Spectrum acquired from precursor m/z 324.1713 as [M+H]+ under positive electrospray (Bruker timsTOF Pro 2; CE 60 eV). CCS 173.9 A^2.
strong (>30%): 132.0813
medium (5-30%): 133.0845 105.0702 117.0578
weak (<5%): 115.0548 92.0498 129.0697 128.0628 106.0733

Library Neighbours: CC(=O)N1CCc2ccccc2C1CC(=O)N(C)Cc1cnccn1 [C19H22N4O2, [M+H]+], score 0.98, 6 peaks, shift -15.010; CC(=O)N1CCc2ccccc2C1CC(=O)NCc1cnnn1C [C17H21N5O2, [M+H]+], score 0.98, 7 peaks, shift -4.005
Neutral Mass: 323.1634
Formula: C19H21N3O2
Fragments: 132.0813 C9H10N+; 117.0578 C8H7N+; 115.0548 C9H7+; 105.0702 C8H9+
Rdbe: 11
Groups: amide; benzene ring; pyridine
Smiles: CC(=O)N1CCc2ccccc2C1CC(=O)NCc1ccccn1
